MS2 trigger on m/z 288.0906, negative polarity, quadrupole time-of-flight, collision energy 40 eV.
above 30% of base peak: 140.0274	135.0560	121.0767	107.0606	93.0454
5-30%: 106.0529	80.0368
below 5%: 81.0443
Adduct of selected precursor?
[M-H]-
Neutral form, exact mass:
289.0982
Possible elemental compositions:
C15H16ClN3O (-1.1 ppm), C12H19NO5S (-1.8 ppm), C8H15F4N5S (-1.9 ppm), C8H13ClFN9 (+4.3 ppm), C13H15N5OS (-6.4 ppm); 34 CHNOPSFCl formulas within 10 ppm
Chemical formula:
C15H16ClN3O
Looking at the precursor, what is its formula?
C15H15ClN3O-
RDBE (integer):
9
Predicted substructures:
amide, benzene ring, imidazole, aryl chloride
Propose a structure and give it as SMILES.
Cc1cc(NC(=O)C2CCc3nccn3C2)ccc1Cl
